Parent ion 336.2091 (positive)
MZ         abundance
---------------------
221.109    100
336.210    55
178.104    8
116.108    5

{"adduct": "[M+H]+", "formula": "C18H26FN3O2", "precursor_ion": "C18H27FN3O2+", "smiles": "CN(CC1CCOC1)C(=O)NC1CCCN(c2ccccc2F)C1", "instrument": "Bruker timsTOF Pro 2", "collision_energy": "20 eV", "ccs": "175.8"}
